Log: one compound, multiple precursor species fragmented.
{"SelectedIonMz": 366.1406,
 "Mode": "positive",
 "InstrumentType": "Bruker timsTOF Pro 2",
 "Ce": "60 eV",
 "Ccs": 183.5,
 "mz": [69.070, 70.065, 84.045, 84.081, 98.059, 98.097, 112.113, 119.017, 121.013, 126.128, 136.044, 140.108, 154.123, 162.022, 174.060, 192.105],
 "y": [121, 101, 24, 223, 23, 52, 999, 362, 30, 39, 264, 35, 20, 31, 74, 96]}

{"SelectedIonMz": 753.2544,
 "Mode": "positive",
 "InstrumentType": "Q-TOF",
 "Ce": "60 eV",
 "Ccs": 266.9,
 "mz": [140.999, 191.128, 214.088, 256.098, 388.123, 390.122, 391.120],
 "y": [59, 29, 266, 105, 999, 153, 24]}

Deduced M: 365.1333 from 366.1406 as [M+H]+, 365.1326 from 753.2544 as [2M+Na]+.
Q: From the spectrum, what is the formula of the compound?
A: C15H27NO5S2
Q: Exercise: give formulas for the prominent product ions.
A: from the [M+H]+ precursor, 136.044 C4H10NO2S+, 119.017 C4H7O2S+, 112.113 C7H14N+, 84.081 C5H10N+, 69.070 C5H9+
Q: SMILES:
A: CCCCN(C(=O)CS(=O)(=O)C1CCCC1)C1CCS(=O)(=O)C1
